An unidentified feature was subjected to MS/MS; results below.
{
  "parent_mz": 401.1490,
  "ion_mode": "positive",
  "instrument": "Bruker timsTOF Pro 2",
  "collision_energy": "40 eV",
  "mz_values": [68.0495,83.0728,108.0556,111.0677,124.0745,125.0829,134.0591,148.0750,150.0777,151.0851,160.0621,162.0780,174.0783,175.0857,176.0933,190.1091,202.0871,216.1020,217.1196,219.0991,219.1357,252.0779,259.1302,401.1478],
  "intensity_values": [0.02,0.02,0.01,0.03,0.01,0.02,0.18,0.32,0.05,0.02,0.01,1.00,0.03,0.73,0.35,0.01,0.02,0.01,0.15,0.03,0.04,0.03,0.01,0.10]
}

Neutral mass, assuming [M+H]+: 401.1490 - 1.0073 = 400.1417 Da.
Accurate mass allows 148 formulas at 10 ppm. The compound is C19H21ClN6O2 (+0.7 ppm, 12 rings plus double bonds).
Diagnostic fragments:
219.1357 C10H15N6+, loss of C9H7ClO2
217.1196 C10H13N6+, loss of C9H9ClO2
176.0933 C8H10N5+, loss of C11H12ClNO2
162.0780 C7H8N5+, loss of C12H14ClNO2
150.0777 C6H8N5+, loss of C13H14ClNO2
148.0750 C9H10NO+, loss of C10H12ClN5O
134.0591 C8H8NO+, loss of C11H14ClN5O
Fragment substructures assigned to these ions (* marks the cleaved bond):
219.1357 *N1CCN(c2cc(C)nc3ncnn23)CC1
217.1196 *N1CCN(c2cc(C)nc3ncnn23)CC1
150.0777 *N(*)c1cc(C)nc2ncnn12
Thus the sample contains 2-(4-chloro-2-methylphenoxy)-1-(4-{5-methyl-[1,2,4]triazolo[1,5-a]pyrimidin-7-yl}piperazin-1-yl)ethan-1-one (C19H21ClN6O2), drawn as Cc1cc(N2CCN(C(=O)COc3ccc(Cl)cc3C)CC2)n2ncnc2n1.
